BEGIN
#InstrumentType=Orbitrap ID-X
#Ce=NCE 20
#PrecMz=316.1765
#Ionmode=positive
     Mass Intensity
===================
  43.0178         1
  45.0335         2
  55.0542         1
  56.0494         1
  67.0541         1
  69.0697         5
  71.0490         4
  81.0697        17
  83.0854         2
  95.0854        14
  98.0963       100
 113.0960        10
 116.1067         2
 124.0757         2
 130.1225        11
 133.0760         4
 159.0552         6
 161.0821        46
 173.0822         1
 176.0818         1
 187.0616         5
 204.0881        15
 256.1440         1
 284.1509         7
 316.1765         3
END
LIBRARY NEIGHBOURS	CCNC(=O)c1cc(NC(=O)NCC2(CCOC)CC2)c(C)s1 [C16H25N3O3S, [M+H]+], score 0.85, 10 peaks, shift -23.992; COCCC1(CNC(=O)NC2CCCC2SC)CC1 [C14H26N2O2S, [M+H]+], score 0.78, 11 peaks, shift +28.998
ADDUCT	[M+H]+
FORMULA	C16H21N5O2
RDBE	9
SMILES	COCCC1(CNC(=O)Nc2cccc(-n3ccnn3)c2)CC1
